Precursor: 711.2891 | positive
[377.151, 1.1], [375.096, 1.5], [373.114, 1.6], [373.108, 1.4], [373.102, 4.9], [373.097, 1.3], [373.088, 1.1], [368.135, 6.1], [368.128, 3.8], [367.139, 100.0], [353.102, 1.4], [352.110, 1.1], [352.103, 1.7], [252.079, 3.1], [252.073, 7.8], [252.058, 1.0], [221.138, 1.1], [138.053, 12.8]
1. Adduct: [2M+Na]+
2. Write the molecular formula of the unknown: C17H20N4O4
3. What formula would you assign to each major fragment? 138.053 C5H9NNaO2+
4. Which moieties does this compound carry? carboxylic acid; methoxy; urea; benzene ring; pyrrolidine; pyrazole
5. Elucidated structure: COc1ccc(Cn2ccc(NC(=O)N3CCC(C(=O)O)C3)n2)cc1
6. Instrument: Bruker timsTOF Pro 2
7. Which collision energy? 40 eV
8. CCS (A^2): 245.6
